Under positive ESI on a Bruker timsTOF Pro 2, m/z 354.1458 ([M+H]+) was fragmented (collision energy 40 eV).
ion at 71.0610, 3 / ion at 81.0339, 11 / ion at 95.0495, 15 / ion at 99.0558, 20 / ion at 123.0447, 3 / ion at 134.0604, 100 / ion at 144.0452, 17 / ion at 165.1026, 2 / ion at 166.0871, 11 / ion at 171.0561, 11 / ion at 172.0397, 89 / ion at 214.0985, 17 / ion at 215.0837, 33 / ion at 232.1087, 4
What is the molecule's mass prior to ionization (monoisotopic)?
353.1376
What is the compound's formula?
C19H19N3O4
The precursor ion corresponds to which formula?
C19H20N3O4+
Which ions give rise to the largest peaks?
214.0985 C12H12N3O+, 172.0397 C10H6NO2+, 144.0452 C9H6NO+, 134.0604 C8H8NO+, 99.0558 C4H7N2O+
Can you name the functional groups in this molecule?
amide; lactam; benzene ring; piperazine; furan
Assigned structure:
O=C1NCCN(C(=O)CCc2ccoc2)C1Cc1nc2ccccc2o1
